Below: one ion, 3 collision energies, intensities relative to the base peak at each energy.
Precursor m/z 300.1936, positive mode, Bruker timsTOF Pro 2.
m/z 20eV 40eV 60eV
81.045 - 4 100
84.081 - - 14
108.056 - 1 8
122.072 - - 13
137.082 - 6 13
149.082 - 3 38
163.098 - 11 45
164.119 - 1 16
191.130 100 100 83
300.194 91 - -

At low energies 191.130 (C10H15N4+) dominates the spectrum; 81.045 (C4H5N2+) does so at high energies.
1. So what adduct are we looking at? [M+H]+
2. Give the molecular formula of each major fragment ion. 191.130 C10H15N4+; 164.119 C9H14N3+; 163.098 C8H11N4+; 149.082 C7H9N4+; 137.082 C6H9N4+; 122.072 C6H8N3+; 84.081 C5H10N+; 81.045 C4H5N2+
3. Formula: C15H21N7
4. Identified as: N-methyl-6-(2-{[(2-methylpyrimidin-4-yl)amino]methyl}pyrrolidin-1-yl)pyrimidin-4-amine
5. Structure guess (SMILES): CNc1cc(N2CCCC2CNc2ccnc(C)n2)ncn1
